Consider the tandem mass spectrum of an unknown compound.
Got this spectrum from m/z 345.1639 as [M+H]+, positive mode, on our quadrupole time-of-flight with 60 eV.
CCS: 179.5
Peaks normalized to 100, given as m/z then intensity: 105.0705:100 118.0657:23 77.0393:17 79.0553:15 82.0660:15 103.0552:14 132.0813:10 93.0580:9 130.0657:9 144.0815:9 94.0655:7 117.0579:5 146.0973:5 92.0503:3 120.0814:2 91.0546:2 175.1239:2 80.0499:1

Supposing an [M+H]+ ion, M works out to 345.1639 - 1.0073 = 344.1566 Da.
Formula: C19H24N2O2S, +2.3 ppm, RDBE 9 (one of 64 candidates at 10 ppm).
Major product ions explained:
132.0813 C9H10N+, loss of C10H15NO2S
118.0657 C8H8N+, loss of C11H17NO2S
105.0705 C8H9+, loss of C11H16N2O2S
103.0552 C8H7+, loss of C11H18N2O2S
82.0660 C5H8N+, loss of C14H17NO2S
79.0553 C6H7+, loss of C13H18N2O2S
77.0393 C6H5+, loss of C13H20N2O2S; phenyl
Structural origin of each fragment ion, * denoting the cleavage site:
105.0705 *Cc1ccccc1C
103.0552 *Cc1ccccc1C
82.0660 *C1CCN(*)CC1
79.0553 *c1ccccc1*
Final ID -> c1cccc(CS(=O)(=O)N2CCC(Cc3cccnc3)CC2)c1C | C19H24N2O2S
